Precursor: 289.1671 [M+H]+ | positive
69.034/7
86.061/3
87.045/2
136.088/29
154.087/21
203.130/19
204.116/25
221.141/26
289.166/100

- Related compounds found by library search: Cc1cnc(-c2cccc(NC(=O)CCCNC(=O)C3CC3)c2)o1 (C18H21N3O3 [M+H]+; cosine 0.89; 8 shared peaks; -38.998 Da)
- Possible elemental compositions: C12H21FN4O3 (+0.2 ppm), C10H23F3N4S (+0.9 ppm), C15H20N4O2 (+4.2 ppm), C12H24ClF3N2 (+6.3 ppm), C8H17FN10O (+9.5 ppm); 18 CHNOPSFCl formulas within 10 ppm
- Identify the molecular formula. C15H20N4O2
- Detected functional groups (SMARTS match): amide, pyrimidine
- Tentative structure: O=C(CCCNC(=O)C1CC1)Nc1cnc(C2CC2)nc1
- Annotated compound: 4-(cyclopropylformamido)-N-(2-cyclopropylpyrimidin-5-yl)butanamide
- Which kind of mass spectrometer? Bruker timsTOF Pro 2
- Collision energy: 20 eV
- CCS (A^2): 174.4
